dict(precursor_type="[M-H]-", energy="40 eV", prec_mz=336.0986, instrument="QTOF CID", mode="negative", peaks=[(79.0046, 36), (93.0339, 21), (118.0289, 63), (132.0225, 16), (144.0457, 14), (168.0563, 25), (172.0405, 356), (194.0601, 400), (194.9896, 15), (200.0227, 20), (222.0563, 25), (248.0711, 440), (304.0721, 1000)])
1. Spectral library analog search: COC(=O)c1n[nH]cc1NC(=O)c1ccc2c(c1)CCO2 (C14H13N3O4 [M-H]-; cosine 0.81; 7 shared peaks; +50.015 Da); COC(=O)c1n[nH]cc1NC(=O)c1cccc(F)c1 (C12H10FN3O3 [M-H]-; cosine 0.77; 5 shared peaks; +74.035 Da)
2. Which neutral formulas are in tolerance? C18H15N3O4 (-1.1 ppm), C14H22F2NO2PS (-5.4 ppm), C7H16F4N7O2P (+5.8 ppm), C10H16FN5O7 (+7.4 ppm); 71 CHNOPSFCl formulas within 10 ppm
3. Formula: C18H15N3O4
4. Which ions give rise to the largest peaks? 304.0721 C17H10N3O3-; 194.0601 C13H8NO-; 118.0289 C7H4NO-
5. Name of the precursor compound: methyl 4-(4-phenoxybenzamido)-1H-pyrazole-3-carboxylate
6. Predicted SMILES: c1(C(=O)Nc2c[nH]nc2C(=O)OC)ccc(Oc2ccccc2)cc1
